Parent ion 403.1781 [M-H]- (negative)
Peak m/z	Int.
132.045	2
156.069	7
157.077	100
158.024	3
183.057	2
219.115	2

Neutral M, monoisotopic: 404.1848
MolecularFormula: C23H24N4O3
Product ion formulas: 157.077 C10H9N2-; 156.069 C10H8N2-
Inferred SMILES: O=C(Cc1ccc(-n2cccn2)cc1)Nc1ccc(CC(=O)N2CCOCC2)cc1
Instrument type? Bruker timsTOF Pro 2
Collision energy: 40 eV
Collision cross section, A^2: 211.9
